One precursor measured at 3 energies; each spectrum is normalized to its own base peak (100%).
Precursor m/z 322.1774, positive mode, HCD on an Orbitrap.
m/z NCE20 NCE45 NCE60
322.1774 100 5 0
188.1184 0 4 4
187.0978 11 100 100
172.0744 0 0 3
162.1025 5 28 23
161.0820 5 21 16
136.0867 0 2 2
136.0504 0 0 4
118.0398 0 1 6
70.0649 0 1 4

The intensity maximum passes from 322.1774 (C17H20N7+) at low energy to 187.0978 (C10H11N4+) at high energy.
Adduct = [M+H]+
Formula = C17H19N7
Smiles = c1nc2c(c(N3CCN(c4ncnc5[nH]ccc45)CC3)n1)CCC2
